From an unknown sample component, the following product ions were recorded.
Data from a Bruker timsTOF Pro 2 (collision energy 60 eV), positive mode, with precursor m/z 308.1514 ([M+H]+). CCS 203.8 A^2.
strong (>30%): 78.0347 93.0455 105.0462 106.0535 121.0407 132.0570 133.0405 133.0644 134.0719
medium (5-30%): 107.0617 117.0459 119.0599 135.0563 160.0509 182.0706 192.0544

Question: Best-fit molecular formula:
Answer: C17H17N5O
Question: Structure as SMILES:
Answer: O=C(Nc1ccc2nc[nH]c2c1)c1ccc(NCC2CC2)nc1
